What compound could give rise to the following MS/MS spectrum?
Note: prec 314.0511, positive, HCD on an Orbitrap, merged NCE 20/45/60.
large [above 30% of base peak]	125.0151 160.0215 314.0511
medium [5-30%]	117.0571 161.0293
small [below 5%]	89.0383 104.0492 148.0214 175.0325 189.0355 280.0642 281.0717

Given [M+H]+, one obtains M = 314.0511 - 1.0073 = 313.0438 Da.
For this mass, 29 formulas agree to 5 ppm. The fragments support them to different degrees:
C16H12ClN3S -0.7 ppm, 100%
C14H8FN5OS +1.5 ppm, 99%
C11H9F2N5O2S -2.2 ppm, 100%
C12H13FN3O2PS -3.8 ppm, 100%
C13H13ClFN3OS -4.4 ppm, 100%
Fragment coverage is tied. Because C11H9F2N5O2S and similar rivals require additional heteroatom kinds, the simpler C16H12ClN3S is chosen (-0.7 ppm; RDBE 12).
MS2 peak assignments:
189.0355 C9H7N3S+, loss of C7H6Cl
125.0151 C7H6Cl+, loss of C9H7N3S; chlorobenzyl
Candidate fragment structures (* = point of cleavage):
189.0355 *Sc1ccc(-c2ccccn2)nn1
125.0151 *Cc1ccc(Cl)cc1
Identified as Clc1ccc(CSc2ccc(-c3ccccn3)nn2)cc1 (molecular formula C16H12ClN3S).
